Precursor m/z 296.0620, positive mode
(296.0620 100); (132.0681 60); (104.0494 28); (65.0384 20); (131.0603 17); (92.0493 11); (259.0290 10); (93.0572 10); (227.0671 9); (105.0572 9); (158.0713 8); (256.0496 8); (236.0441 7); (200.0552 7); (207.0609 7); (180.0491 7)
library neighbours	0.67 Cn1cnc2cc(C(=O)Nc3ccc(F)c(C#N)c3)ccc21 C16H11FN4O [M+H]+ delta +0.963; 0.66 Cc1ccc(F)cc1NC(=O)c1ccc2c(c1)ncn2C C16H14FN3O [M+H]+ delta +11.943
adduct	[M+H]+
neutral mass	295.0544
candidate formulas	C11H7F6N3 (+1.0 ppm), C9H4F3N9 (+1.9 ppm), C10H12ClF2N3O3 (+4.1 ppm); 27 CHNOPSFCl formulas within 5 ppm
formula	C11H7F6N3
smiles	Nc1ccc(-n2nc(C(F)(F)F)cc2C(F)(F)F)cc1
instrument	Orbitrap ID-X, MSn scans merged into one pseudo-MS2
collision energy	NCE 20/40/60 merged
